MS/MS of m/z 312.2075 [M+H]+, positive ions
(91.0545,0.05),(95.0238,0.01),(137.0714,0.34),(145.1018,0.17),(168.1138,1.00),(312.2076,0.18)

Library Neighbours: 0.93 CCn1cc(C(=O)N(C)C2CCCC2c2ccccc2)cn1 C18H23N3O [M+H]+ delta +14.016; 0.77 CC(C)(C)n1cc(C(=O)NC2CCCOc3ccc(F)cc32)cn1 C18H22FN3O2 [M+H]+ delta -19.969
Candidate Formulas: C19H25N3O (+1.5 ppm), C16H26FN3O2 (-2.2 ppm), C9H26FN9S (-4.4 ppm), C14H25F4N3 (+5.7 ppm), C12H22FN9 (+6.4 ppm); 16 CHNOPSFCl formulas within 10 ppm
Formula: C19H25N3O
Precursor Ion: C19H26N3O+
Diagnostic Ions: 91.0545 = benzyl/tropylium
Groups: amide, benzene ring, pyrazole
Smiles: CC(C)n1ccc(C(=O)N(C)C2CCCC2c2ccccc2)n1
Instrument: Bruker timsTOF Pro 2
Collision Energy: 20 eV
Ccs: 174.6
